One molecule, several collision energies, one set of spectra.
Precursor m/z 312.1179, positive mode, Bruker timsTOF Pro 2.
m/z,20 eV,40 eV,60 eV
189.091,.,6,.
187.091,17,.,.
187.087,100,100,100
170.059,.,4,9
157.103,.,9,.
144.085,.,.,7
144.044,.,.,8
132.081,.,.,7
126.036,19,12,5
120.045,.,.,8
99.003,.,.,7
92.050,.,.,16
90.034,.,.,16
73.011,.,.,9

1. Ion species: [M+H-H2O]+
2. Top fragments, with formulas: 187.087 C11H11N2O+, 126.036 C6H8NS+, 92.050 C6H6N+, 90.034 C6H4N+
3. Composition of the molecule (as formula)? C17H19N3O2S
4. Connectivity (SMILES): Cc1cnc(C(C)NC(=O)c2ccccc2N2CCCC2=O)s1
5. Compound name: N-[1-(5-methyl-1,3-thiazol-2-yl)ethyl]-2-(2-oxopyrrolidin-1-yl)benzamide
